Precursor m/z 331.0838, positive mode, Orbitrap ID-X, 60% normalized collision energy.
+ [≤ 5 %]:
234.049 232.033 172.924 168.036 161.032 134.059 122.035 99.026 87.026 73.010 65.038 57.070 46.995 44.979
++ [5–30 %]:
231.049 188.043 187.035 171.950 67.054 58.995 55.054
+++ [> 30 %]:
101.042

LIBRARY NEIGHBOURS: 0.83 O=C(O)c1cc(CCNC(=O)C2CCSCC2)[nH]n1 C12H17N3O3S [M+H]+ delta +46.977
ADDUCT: [M+H]+
CANDIDATE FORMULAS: C11H16F2O9 (+0.9 ppm), C13H13F3N4OS (+0.9 ppm), C9H17Cl2FN6O2 (-2.7 ppm); 43 CHNOPSFCl formulas within 5 ppm
FORMULA: C13H13F3N4OS
SMILES: O=C(NC1CCCSC1)c1nc(C(F)(F)F)n2ccncc12
